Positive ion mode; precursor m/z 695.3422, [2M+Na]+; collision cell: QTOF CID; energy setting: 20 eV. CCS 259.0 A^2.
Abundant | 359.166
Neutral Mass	336.1762
Formula	C17H22F2N4O
